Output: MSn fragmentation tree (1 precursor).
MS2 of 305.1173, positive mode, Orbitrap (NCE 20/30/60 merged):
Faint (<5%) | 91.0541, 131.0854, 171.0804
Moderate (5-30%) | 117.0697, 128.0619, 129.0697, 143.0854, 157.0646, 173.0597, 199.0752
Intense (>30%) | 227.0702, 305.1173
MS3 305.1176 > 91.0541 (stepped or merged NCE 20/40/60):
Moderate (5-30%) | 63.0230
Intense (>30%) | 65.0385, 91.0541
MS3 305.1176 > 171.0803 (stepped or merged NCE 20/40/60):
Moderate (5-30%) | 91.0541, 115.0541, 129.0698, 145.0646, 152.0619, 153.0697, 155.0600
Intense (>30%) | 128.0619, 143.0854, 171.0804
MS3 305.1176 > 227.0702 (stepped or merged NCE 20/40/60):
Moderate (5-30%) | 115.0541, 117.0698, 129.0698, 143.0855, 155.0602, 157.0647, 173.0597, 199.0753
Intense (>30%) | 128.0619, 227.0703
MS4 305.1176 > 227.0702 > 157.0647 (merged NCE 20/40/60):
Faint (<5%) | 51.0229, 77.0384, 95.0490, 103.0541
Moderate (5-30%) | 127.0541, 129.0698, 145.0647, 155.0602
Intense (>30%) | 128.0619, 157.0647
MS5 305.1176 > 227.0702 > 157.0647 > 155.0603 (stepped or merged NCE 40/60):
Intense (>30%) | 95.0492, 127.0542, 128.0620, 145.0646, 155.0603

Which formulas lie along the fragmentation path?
C20H17O3+ -(C13H10O3)-> C7H7+
C20H17O3+ -(C8H6O2)-> C12H11O+
C20H17O3+ -(C6H6)-> C14H11O3+ -(C3H2O2)-> C11H9O+
{"adduct": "[M+H]+", "formula": "C20H16O3", "smiles": "O=c1oc2c(c(O)c1Cc1ccccc1)-c1ccccc1CC2"}
